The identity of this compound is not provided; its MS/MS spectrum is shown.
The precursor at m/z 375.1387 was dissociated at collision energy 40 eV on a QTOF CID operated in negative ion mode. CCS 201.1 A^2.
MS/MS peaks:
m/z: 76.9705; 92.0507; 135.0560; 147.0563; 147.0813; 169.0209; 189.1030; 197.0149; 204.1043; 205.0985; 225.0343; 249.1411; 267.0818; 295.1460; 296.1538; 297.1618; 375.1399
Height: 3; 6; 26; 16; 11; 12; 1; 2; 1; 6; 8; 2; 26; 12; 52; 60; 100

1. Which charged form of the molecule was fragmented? [M-H]-
2. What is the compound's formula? C19H24N2O4S
3. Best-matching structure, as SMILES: CC(CO)(CNC(=O)c1ccc(NS(C)(=O)=O)cc1)Cc1ccccc1
